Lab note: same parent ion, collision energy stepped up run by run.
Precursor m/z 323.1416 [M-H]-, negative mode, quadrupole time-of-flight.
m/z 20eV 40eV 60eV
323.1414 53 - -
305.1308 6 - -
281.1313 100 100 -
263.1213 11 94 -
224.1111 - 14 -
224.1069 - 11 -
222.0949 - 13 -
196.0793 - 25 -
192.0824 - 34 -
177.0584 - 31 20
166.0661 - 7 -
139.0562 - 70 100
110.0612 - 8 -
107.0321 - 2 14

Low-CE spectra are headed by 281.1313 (C14H18FN2O3-); high-CE spectra are headed by 139.0562 (C8H8FO-).
{"fragments": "281.1313 C14H18FN2O3-; 263.1213 C14H16FN2O2-; 224.1111 C12H15FNO2-; 222.0949 C12H13FNO2-; 196.0793 C10H11FNO2-; 139.0562 C8H8FO-; 107.0321 C7H4F-", "formula": "C16H21FN2O4", "name": "(2R,4R)-1-acetyl-N-{[4-fluoro-3-(methoxymethyl)phenyl]methyl}-4-hydroxypyrrolidine-2-carboxamide", "smiles": "COCc1cc(CNC(=O)C2CC(O)CN2C(C)=O)ccc1F"}
